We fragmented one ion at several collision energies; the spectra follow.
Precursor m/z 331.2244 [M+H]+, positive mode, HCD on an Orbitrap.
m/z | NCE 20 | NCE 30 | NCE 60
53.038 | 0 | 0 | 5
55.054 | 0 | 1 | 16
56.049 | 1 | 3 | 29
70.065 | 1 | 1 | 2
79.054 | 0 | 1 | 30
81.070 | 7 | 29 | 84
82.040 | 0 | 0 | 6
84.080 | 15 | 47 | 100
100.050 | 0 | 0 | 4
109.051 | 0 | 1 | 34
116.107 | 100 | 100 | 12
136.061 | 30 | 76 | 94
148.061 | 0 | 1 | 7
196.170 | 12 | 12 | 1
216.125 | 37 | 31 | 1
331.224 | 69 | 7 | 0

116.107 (C6H14NO+) rules the low-energy spectrum, and 84.080 (C5H10N+) rules the high-energy one.
Question: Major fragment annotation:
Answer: 216.125 C11H14N5+; 196.170 C12H22NO+; 136.061 C5H6N5+; 116.107 C6H14NO+; 84.080 C5H10N+; 81.070 C6H9+; 79.054 C6H7+; 56.049 C3H6N+
Question: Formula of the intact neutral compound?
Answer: C17H26N6O
Question: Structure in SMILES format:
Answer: C1(OC)CCN(C2(CNc3cncc4ncnn34)CCCC2)CC1
